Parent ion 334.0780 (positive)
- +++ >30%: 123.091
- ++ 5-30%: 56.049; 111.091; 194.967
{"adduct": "[M+H]+", "neutral_mass": "333.0703", "candidate_formulas": "C12H19Cl2F2NO3 (-0.8 ppm), C10H15ClF3N3O4 (+1.2 ppm), C16H16ClN3OS (+1.4 ppm); 38 CHNOPSFCl formulas within 5 ppm", "formula": "C16H16ClN3OS", "fragments": "194.967 C9H4ClOS+; 123.091 C7H11N2+; 111.091 C6H11N2+", "groups": "amide; benzene ring; thiophene; pyrazole; aryl chloride", "smiles": "Cc1nn(C)c(C)c1CNC(=O)c1sc2ccccc2c1Cl", "instrument": "Orbitrap ID-X", "collision_energy": "NCE 60"}
